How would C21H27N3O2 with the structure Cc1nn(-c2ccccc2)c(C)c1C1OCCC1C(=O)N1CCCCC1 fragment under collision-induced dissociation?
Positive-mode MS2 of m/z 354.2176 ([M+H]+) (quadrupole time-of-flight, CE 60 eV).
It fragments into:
69.0702|1000 [C5H9+]  77.0386|229 [C6H5+]  84.0811|352 [C5H10N+]  112.0760|952 [C6H10NO+]  117.0575|493 [C8H7N+]  118.0652|388 [C8H8N+]  130.0652|268 [C9H8N+]  132.0806|172 [C9H10N+]  133.0769|127 [C8H9N2+]  143.0737|166  144.0813|439 [C10H10N+]  170.0931|249  171.0914|198 [C11H11N2+]  173.1077|843 [C11H13N2+]  185.1077|752 [C12H13N2+]  197.1077|201 [C13H13N2+]  199.1232|394 [C13H15N2+]  201.1025|512 [C12H13N2O+]  211.1233|337 [C14H15N2+]
Ion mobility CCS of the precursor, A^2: 189.7
